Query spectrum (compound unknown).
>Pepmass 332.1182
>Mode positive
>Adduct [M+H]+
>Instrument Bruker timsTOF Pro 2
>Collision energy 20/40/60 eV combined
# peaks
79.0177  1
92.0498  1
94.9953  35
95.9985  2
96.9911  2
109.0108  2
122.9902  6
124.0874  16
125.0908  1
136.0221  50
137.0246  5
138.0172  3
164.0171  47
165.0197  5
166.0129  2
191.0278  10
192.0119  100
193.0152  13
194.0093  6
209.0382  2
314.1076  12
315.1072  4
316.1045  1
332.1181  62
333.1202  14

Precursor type [M+H]+; M(neutral) = 332.1182 - 1.0073 = 331.1109 Da.
Mass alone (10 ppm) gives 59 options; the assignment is C15H17N5O2S, error +1.9 ppm, RDBE 10.
Product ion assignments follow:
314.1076 C15H16N5OS+, loss of water (H2O)
192.0119 C9H6NO2S+, loss of C6H12N4
164.0171 C8H6NOS+, loss of C7H12N4O
136.0221 C7H6NS+, loss of C8H12N4O2
124.0874 C6H10N3+, loss of C9H8N2O2S
Q: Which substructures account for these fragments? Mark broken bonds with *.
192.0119 *C(=O)c1coc(-c2csc(C)n2)c1
164.0171 *c1coc(-c2csc(C)n2)c1
124.0874 *Cc1nnc(C(C)C)[nH]1
Name: 5-(2-methyl-1,3-thiazol-4-yl)-N-{[5-(propan-2-yl)-4H-1,2,4-triazol-3-yl]methyl}furan-3-carboxamide; Formula: C15H17N5O2S; SMILES: Cc1nc(-c2cc(C(=O)NCc3nnc(C(C)C)[nH]3)co2)cs1
